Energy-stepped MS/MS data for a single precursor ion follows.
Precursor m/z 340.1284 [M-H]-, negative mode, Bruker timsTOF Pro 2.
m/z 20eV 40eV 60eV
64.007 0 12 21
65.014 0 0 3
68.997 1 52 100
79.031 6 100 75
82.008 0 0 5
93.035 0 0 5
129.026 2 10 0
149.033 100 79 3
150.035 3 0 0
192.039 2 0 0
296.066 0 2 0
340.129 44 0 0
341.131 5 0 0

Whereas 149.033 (C5H4F3N2-) is the most intense fragment under gentle conditions, 68.997 (CF3-) prevails under harsh ones.
formula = C16H18F3N3O2
smiles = CCOc1ccccc1C(C)NC(=O)c1cc(C(F)(F)F)nn1C
